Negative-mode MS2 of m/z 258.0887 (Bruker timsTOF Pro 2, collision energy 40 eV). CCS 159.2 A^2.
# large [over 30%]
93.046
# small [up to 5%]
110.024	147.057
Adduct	[M-H]-
Neutral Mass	259.0957
Candidate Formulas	C13H13N3O3 (+1.1 ppm), C6H19ClN5O2P (-2.0 ppm), C11H10FN7 (-8.5 ppm); 21 CHNOPSFCl formulas within 10 ppm
Formula	C13H13N3O3
Fragments	147.057 C8H7N2O-; 93.046 C5H5N2-
Smiles	n1ccc(NC(=O)CCNC(=O)c2ccoc2)cc1
